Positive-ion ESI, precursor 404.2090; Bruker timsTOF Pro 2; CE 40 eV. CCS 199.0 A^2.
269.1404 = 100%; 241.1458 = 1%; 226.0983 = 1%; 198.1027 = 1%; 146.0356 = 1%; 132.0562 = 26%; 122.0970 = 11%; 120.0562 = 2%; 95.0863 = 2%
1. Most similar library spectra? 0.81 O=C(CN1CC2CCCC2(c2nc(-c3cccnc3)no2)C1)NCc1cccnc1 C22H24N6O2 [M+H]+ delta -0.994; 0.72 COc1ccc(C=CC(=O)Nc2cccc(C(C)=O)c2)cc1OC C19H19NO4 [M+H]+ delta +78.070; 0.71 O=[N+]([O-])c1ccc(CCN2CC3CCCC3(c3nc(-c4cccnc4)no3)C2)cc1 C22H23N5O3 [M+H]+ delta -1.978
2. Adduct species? [M+H]+
3. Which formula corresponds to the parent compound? C23H25N5O2
4. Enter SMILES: O=C(CCN1CC2CCCC2(c2nc(-c3cccnc3)no2)C1)Nc1ccccc1
